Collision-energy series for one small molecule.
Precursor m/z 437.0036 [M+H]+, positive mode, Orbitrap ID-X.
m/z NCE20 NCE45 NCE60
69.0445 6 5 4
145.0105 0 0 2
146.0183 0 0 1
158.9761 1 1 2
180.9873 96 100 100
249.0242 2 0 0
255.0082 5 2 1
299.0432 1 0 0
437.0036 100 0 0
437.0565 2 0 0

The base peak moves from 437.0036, C20H16Cl3N2OS+, at the lowest energy to 180.9873, C9H6ClS+, at the highest.
{"formula": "C20H15Cl3N2OS", "class": "1-benzothiophenes", "smiles": "Clc1ccc(C(Cn2ccnc2)OCc2csc3c(Cl)cccc23)c(Cl)c1", "name": "Sertaconazole"}
